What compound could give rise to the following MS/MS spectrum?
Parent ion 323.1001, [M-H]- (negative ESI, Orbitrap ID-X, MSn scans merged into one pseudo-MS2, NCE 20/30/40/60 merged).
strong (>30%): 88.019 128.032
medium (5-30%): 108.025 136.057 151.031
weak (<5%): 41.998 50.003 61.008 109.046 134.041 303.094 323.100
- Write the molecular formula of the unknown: C16H15F3N2O2
- Assigned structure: c1(F)cccc(F)c1NC(=O)NCC(OC)c1cccc(F)c1
